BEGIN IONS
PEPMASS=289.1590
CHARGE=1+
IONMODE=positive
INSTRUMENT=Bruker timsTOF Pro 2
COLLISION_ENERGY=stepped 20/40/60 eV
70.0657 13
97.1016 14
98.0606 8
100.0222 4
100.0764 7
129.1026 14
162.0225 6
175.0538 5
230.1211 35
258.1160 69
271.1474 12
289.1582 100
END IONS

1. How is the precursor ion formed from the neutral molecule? [M+H]+
2. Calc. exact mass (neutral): 288.1508
3. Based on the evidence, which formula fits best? C13H24N2O3S
4. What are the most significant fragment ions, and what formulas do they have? 271.1474 C13H23N2O2S+; 258.1160 C12H20NO3S+; 230.1211 C11H20NO2S+; 129.1026 C6H13N2O+; 100.0764 C5H10NO+; 98.0606 C5H8NO+; 97.1016 C7H13+; 70.0657 C4H8N+
5. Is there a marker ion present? 70.0657 = pyrrolinium (proline/pyrrolidine immonium)
6. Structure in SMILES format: CNC(=O)C1CCN(S(=O)(=O)CCC2CCCC2)C1
7. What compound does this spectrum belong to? 1-(2-cyclopentylethanesulfonyl)-N-methylpyrrolidine-3-carboxamide
